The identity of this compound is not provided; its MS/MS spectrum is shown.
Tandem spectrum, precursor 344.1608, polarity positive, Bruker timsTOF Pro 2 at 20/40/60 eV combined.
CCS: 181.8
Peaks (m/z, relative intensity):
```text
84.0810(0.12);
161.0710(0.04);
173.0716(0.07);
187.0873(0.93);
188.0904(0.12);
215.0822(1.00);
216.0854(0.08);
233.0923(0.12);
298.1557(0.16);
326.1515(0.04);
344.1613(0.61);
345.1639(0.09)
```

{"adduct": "[M+H]+", "formula": "C18H21N3O4", "smiles": "O=C(CCCc1nc2ccccc2c(=O)[nH]1)NC1(C(=O)O)CCCC1"}
